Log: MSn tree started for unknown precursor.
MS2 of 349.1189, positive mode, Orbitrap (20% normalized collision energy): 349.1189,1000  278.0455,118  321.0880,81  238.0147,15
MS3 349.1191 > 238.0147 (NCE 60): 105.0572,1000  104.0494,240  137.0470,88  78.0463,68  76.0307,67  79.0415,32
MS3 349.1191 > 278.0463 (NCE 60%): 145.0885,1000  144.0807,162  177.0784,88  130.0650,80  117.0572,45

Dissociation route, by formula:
C15H20F3N2O2S+ -(C7H13N)-> C8H7F3NO2S+
C15H20F3N2O2S+ -(C4H9N)-> C11H11F3NO2S+
1. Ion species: [M+H]+
2. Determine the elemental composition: C15H19F3N2O2S
3. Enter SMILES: O=S(=O)(c1ccc(N2CCC(N3CCCC3)C2)cc1)C(F)(F)F
